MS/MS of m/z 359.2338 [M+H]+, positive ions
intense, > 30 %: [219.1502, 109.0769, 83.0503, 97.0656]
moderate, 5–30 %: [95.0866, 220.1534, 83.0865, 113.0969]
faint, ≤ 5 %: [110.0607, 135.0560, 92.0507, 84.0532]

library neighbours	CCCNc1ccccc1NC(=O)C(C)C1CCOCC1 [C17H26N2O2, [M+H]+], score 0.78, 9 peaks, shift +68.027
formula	C21H30N2O3
precursor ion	C21H31N2O3+
smiles	CC(C(=O)Nc1cccc(NC(=O)C2CCCCC2)c1)C1CCOCC1
instrument	Bruker timsTOF Pro 2
collision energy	40 eV
ccs	198.8
